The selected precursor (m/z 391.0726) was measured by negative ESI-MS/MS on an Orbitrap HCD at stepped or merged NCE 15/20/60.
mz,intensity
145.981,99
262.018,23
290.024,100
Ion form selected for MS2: [M-H]-
What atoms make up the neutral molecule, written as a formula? C16H14ClFN6O3
Assign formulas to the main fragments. 145.981 C5H2ClFNO-
DBE: 12
Likely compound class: Tetrazoles
Structure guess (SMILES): NC(CC(=O)O)Cn1nnc(-c2ccc(Oc3ncc(Cl)cc3F)cc2)n1
